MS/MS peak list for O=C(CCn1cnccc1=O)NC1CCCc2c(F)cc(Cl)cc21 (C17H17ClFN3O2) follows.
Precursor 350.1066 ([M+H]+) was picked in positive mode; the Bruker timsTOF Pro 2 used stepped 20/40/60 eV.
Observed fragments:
s (> 30 %): m/z 350.1068	183.0377
m (5–30 %): m/z 168.0777	151.0508	148.0688	147.0613	143.0065	97.0404
